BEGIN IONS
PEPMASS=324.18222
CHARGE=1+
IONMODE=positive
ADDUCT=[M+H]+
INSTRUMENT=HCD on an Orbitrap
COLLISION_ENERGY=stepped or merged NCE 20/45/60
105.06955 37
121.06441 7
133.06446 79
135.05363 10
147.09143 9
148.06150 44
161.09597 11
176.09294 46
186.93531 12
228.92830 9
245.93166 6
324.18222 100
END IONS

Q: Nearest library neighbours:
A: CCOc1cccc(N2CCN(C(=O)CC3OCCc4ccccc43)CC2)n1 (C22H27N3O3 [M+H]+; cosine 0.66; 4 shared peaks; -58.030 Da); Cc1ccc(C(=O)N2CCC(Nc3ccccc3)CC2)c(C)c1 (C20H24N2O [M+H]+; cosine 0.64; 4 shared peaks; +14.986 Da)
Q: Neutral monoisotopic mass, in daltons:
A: 323.1746
Q: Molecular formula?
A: C18H21N5O
Q: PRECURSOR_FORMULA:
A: C18H22N5O+
Q: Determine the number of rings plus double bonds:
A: 11
Q: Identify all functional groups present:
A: benzene ring, imidazole, pyrimidine
Q: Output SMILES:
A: CCOc1ccc2c(c1)CCN(c1ncnc3c1ncn3CC)C2
